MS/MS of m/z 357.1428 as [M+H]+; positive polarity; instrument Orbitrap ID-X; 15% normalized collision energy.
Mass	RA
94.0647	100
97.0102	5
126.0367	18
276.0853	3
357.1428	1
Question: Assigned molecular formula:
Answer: C20H21FN2OS
Question: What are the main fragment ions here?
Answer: 126.0367 C6H8NS+; 97.0102 C5H5S+; 94.0647 C6H8N+
Question: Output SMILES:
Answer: Cn1cccc1CN(Cc1cccs1)C(=O)CCc1ccccc1F
